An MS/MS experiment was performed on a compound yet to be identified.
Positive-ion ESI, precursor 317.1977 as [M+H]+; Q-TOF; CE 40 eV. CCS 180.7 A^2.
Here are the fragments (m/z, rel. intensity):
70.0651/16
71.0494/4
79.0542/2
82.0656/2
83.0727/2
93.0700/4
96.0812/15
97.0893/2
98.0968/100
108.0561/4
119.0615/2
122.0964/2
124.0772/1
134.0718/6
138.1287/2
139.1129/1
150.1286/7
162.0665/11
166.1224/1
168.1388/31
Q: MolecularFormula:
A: C17H24N4O2
Q: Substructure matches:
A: alcohol; tertiary amine; piperidine; pyrazole
Q: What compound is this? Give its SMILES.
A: Cn1cc(-c2cc(CN3CCCC4C(O)C(C)(C)C43)on2)cn1
